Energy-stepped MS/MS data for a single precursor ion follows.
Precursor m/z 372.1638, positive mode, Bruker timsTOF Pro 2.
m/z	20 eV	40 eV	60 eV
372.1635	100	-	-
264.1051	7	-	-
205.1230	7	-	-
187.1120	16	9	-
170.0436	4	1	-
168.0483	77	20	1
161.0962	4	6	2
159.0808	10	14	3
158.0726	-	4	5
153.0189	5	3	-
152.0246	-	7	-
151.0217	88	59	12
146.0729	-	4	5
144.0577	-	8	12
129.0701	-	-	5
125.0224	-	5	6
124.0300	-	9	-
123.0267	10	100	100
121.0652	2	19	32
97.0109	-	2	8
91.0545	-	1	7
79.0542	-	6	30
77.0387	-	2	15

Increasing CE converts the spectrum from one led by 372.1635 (C21H26NO3S+) to one led by 123.0267 (C7H7S+).
Name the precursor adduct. [M+H]+. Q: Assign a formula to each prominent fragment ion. 187.1120 C13H15O+; 168.0483 C8H10NOS+; 159.0808 C11H11O+; 151.0217 C8H7OS+; 144.0577 C10H8O+; 123.0267 C7H7S+; 121.0652 C8H9O+; 79.0542 C6H7+. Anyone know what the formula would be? C21H25NO3S. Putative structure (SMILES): O1CCC(CNC(=O)c2sccc2C2CC2)(c2ccc(OC)cc2)CC1.
